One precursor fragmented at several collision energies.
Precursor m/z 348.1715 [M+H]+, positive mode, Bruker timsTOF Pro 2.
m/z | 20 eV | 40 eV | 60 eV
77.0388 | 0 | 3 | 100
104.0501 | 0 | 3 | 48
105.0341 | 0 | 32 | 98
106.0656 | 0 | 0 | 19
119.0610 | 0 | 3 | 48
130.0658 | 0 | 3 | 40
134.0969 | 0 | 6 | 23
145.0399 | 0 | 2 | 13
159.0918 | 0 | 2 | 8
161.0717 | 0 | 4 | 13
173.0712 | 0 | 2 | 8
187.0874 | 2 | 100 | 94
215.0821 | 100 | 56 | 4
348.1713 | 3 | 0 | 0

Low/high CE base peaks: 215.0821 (C12H11N2O2+) / 77.0388 (C6H5+).
{"fragments": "215.0821 C12H11N2O2+; 187.0874 C11H11N2O+; 161.0717 C9H9N2O+; 145.0399 C8H5N2O+; 134.0969 C9H12N+; 130.0658 C9H8N+; 119.0610 C7H7N2+; 106.0656 C7H8N+", "formula": "C21H21N3O2", "smiles": "CC1CN(C(=O)CCCc2nnc(-c3ccccc3)o2)c2ccccc21"}
